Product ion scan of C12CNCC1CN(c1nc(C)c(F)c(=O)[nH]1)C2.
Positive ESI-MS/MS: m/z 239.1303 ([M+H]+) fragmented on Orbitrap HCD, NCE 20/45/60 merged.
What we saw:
239.130 100 C11H16FN4O+
44.049 11 C2H6N+
170.072 10 C7H9FN3O+
96.081 7 C6H10N+
156.056 7 C6H7FN3O+
42.034 6 C2H4N+
196.088 5 C9H11FN3O+
196.124 3 C10H15FN3+
129.046 3 C5H6FN2O+
194.072 3 C9H9FN3O+
127.030 2 C5H4FN2O+
114.035 2
